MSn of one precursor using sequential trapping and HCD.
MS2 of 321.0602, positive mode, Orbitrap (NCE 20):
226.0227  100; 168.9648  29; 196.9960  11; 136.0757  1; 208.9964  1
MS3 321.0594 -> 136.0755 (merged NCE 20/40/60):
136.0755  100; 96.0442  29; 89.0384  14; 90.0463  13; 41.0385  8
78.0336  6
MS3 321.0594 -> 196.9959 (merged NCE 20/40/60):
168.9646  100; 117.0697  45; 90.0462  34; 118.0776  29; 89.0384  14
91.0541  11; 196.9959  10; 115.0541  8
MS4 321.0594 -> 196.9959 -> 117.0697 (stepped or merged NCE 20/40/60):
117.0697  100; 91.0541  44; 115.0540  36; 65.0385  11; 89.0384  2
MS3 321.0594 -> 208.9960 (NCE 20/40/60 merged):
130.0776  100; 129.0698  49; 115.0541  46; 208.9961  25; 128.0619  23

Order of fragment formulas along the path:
C15H18BrN2O+ -(C7H8BrN)-> C8H10NO+
C15H18BrN2O+ -(C6H8N2O)-> C9H10Br+
C15H18BrN2O+ -(C5H8N2O)-> C10H10Br+
So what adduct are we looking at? [M+H]+
Neutral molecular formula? C15H17BrN2O
Best-matching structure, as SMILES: CC(CNCc1ccc(Br)cc1)Oc1ccccn1
